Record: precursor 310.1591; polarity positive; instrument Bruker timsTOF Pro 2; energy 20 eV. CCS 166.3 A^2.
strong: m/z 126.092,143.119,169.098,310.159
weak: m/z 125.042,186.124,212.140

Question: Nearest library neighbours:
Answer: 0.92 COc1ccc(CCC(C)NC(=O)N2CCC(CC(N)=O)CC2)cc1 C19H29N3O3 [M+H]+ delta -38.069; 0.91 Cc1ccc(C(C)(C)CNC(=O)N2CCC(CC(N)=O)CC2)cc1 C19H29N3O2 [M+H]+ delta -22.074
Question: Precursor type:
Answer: [M+H]+
Question: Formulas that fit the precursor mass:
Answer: C8H23N9S2 (+0.1 ppm), C15H20F5N (+0.8 ppm), C15H23N3O2S (+2.3 ppm), C15H20FN3O3 (+9.6 ppm); 25 CHNOPSFCl formulas within 10 ppm
Question: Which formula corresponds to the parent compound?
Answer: C15H23N3O2S
Question: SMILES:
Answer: CC(Cc1ccsc1)NC(=O)N1CCCC(CC(N)=O)C1
